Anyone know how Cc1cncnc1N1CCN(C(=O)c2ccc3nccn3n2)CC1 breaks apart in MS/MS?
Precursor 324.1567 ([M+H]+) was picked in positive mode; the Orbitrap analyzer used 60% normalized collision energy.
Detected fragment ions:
44.0494 : 7 = C2H6N+, 70.0285 : 7 = C3H4NO+, 70.0649 : 7 = C4H8N+, 81.0446 : 30 = C4H5N2+, 108.0555 : 5 = C5H6N3+, 109.0759 : 23, 118.0398 : 49 = C6H4N3+, 136.0868 : 51 = C7H10N3+, 145.0508 : 12 = C7H5N4+, 146.0348 : 36 = C7H4N3O+, 152.0817 : 7, 162.1025 : 13 = C9H12N3+, 163.0977 : 16 = C8H11N4+, 164.0454 : 100, 189.0770 : 7 = C9H9N4O+, 215.0928 : 58 = C11H11N4O+.
